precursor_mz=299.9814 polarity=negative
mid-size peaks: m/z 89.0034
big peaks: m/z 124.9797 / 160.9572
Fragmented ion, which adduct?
[M-H]-
Possible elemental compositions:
C10H8Cl2F3NO2 (+0.9 ppm), C13H4ClN3O4 (-1.2 ppm), C13H10Cl2FNS (-2.7 ppm), C10H11Cl2F2NOS (-6.5 ppm); 50 CHNOPSFCl formulas within 10 ppm
Q: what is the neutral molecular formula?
C10H8Cl2F3NO2
Major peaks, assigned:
160.9572 C6H3Cl2O-, 124.9797 C6H2ClO-, 89.0034 C6HO-
Predicted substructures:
amide; benzene ring; trifluoromethyl; aryl chloride
Which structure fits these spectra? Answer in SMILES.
O=C(COc1cc(Cl)ccc1Cl)NCC(F)(F)F
Instrument:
Bruker timsTOF Pro 2
Energy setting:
60 eV
CCS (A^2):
157.5
